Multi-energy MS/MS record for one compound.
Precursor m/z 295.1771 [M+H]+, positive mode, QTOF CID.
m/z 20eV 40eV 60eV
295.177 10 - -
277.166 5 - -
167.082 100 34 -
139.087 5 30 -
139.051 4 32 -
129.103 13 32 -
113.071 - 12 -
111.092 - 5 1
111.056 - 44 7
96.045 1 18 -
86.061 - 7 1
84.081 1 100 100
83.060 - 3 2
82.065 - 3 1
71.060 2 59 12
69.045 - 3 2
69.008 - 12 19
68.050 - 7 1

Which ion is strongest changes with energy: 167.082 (C8H11N2O2+) at the low end, 84.081 (C5H10N+) at the high end.
- What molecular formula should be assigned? C14H22N4O3
- Translate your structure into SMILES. CCc1noc(CCCC(=O)NC2CCCCNC2=O)n1
